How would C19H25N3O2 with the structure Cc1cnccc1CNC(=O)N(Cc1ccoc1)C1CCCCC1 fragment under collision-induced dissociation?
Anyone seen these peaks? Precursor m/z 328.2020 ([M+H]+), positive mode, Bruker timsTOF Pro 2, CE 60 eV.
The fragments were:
mass=79.054;height=22 (C6H7+)
mass=81.034;height=142 (C5H5O+)
mass=92.050;height=32 (C6H6N+)
mass=93.058;height=85 (C6H7N+)
mass=94.065;height=115 (C6H8N+)
mass=106.066;height=173 (C7H8N+)
mass=107.073;height=999 (C7H9N+)
mass=119.061;height=43 (C7H7N2+)
mass=121.077;height=194 (C7H9N2+)
mass=134.048;height=29 (C7H6N2O+)
mass=149.072;height=816 (C8H9N2O+)
Ion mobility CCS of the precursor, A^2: 186.4
